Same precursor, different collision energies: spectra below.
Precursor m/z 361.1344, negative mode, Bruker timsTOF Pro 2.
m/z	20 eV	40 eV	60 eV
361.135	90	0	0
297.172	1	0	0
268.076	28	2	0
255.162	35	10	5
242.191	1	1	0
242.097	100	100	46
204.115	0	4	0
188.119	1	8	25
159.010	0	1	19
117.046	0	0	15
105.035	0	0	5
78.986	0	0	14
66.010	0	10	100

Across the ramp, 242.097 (C10H16N3O2S-) is the base peak at the low end and 66.010 (C2N3-) at the high end.
Give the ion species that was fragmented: [M-H]-
Major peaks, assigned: 268.076 C11H14N3O3S-; 242.097 C10H16N3O2S-; 117.046 C7H5N2-; 78.986 CH3O2S-; 66.010 C2N3-
Give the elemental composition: C17H22N4O3S
What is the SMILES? O=S(=O)(CC(=O)Nc1ccccc1)c1nc(CCC2CCCC2)n[nH]1
